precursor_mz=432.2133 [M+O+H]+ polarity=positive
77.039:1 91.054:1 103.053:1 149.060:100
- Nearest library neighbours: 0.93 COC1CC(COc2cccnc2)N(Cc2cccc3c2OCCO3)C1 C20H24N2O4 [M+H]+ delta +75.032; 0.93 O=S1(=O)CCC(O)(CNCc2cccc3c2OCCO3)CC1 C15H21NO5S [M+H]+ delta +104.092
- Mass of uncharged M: 415.2107
- Possible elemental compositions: C22H29N3O5 (+0.9 ppm), C18H35ClFNO6 (-6.2 ppm), C18H25N9O3 (+7.4 ppm); 87 CHNOPSFCl formulas within 10 ppm
- Suggest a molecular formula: C22H29N3O5
- In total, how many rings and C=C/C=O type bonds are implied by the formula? 10
- Structural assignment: CCOC1(c2nc(C3CCCO3)no2)CCN(Cc2cccc3c2OCCO3)CC1
- MS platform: Bruker timsTOF Pro 2
- CE: 40 eV
- CCS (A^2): 210.5
